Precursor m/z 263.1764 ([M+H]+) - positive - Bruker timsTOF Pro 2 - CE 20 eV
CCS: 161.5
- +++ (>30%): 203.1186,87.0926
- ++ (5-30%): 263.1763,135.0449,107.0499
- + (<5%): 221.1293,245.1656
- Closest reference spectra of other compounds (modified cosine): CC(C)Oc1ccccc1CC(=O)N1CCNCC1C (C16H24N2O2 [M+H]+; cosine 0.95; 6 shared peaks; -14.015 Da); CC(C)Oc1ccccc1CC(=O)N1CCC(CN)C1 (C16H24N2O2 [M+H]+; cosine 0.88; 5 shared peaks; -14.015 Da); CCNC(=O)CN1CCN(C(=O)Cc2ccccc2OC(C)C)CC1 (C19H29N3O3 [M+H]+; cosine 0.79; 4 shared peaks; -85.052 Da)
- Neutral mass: 262.1681
- Formula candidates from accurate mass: C8H22N8S (+1.2 ppm), C13H27O3P (-2.5 ppm), C15H22N2O2 (+3.8 ppm); 8 CHNOPSFCl formulas within 10 ppm
- Which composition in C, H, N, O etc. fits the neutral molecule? C15H22N2O2
- What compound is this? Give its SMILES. CC(C)Oc1ccccc1CC(=O)N1CCNCC1
